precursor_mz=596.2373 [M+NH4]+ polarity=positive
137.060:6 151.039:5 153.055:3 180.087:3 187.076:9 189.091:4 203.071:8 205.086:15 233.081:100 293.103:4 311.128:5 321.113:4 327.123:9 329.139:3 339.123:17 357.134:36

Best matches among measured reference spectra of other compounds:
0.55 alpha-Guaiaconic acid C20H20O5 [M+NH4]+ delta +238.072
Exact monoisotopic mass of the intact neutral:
578.1999
Empirical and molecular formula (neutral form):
C28H34O13
Precursor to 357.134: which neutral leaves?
C8H17NO7
What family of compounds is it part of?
Lignans, neolignans and related compounds / Lignan glycosides
NP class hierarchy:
Shikimates and Phenylpropanoids > Lignans
Propose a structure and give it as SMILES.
COc1cc(C2OCC3(OC(C)=O)C(c4ccc(OC5OC(CO)C(O)C(O)C5O)c(OC)c4)OCC23)ccc1O
Molecule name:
8-Hydroxypinoresinol-acetat
MS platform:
Orbitrap ID-X
CE:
NCE 20%
